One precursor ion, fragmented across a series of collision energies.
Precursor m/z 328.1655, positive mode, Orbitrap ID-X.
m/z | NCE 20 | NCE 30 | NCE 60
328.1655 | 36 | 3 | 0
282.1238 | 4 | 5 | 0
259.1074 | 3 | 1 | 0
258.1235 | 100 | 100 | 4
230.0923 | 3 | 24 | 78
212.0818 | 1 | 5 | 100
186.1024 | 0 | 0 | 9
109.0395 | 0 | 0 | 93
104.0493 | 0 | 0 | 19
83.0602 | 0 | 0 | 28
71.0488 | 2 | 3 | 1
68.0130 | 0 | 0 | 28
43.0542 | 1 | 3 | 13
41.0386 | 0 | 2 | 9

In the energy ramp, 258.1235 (C14H16N3O2+) starts as the base peak and 212.0818 (C12H10N3O+) ends as it.
adduct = [M+H]+
fragments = 258.1235 C14H16N3O2+; 230.0923 C12H12N3O2+; 212.0818 C12H10N3O+; 68.0130 C3H2NO+; 43.0542 C3H7+
formula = C18H21N3O3
smiles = CCOC(=O)c1c(C)nc(-c2ccccc2)nc1NC(=O)C(C)C
